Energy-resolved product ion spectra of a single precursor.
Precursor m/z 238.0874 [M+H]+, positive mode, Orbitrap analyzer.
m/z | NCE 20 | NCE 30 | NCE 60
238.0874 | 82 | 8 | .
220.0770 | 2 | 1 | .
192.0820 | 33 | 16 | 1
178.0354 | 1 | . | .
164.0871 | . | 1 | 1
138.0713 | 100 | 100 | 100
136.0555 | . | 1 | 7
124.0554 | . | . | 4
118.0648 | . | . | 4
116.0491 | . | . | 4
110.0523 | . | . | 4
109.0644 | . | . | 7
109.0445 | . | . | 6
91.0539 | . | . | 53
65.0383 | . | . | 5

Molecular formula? C12H12FNO3
Annotation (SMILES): Cc1ccc(N2CC(C(=O)O)CC2=O)c(F)c1
Exam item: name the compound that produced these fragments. 1-(2-fluoro-4-methylphenyl)-5-oxopyrrolidine-3-carboxylic acid
